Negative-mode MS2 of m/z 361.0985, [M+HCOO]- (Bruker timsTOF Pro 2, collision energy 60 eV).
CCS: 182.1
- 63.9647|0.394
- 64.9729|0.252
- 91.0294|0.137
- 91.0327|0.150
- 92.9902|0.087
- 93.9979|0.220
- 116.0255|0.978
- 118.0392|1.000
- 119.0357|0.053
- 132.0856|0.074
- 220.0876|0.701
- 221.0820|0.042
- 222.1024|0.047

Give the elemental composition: C15H16N4O2S. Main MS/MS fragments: 220.0876 C14H10N3-, 118.0392 C6H4N3-, 116.0255 C6H2N3-. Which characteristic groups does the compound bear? nitrile, sulfonamide, benzene ring, pyridine. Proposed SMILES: CNS(=O)(=O)Cc1ccc(CNc2ccc(C#N)cn2)cc1.
